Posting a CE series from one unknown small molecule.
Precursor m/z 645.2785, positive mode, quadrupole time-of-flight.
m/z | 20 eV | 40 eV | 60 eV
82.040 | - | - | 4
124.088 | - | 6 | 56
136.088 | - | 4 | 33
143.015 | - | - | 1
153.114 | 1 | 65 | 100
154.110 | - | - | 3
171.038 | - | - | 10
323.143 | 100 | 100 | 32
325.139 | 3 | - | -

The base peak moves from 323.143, C16H21ClFN4+, at the lowest energy to 153.114, C7H13N4+, at the highest.
{"adduct": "[2M+H]+", "formula": "C16H20ClFN4", "smiles": "CC(C)(NCc1nnc2n1CCCC2)c1cccc(Cl)c1F"}
